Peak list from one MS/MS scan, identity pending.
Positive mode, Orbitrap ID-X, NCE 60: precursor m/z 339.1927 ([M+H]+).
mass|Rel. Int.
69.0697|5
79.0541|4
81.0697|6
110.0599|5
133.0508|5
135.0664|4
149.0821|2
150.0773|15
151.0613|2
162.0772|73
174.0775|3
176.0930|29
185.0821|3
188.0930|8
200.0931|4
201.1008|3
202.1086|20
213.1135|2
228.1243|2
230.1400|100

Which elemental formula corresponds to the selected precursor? C18H23N6O+. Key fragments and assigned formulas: 230.1400 C12H16N5+; 202.1086 C10H12N5+; 188.0930 C9H10N5+; 176.0930 C8H10N5+; 162.0772 C7H8N5+; 150.0773 C6H8N5+; 81.0697 C6H9+; 69.0697 C5H9+. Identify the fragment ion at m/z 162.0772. C7H8N5+. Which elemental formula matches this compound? C18H22N6O. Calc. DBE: 11. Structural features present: aniline nitrogen; pyridine; piperidine; imidazole; pyrimidine. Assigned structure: Cc1cnccc1OCC1CCN(c2ncnc3c2ncn3C)CC1. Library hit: 9-methyl-6-(4-{[(3-methylpyridin-4-yl)oxy]methyl}piperidin-1-yl)-9H-purine.
